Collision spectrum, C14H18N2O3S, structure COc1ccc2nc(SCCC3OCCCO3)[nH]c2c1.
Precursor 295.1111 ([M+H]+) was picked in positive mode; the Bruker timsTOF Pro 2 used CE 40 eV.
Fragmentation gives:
High, >30%	181.044 [C8H9N2OS+]
Mid, 5-30%	87.045 [C4H7O2+] 148.064 [C8H8N2O+] 166.020 [C7H6N2OS+]
Low, <5%	123.068
